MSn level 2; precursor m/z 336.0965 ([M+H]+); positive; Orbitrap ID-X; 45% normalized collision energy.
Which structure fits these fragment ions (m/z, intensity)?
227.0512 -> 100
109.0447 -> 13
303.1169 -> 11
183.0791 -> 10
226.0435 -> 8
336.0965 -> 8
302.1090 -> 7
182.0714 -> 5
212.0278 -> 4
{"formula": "C19H14FN3S", "groups": "nitrile, thioether, benzene ring, pyridine, aryl fluoride", "smiles": "n1c(C)cc(-c2cccnc2)c(C#N)c1SCc1cccc(F)c1"}
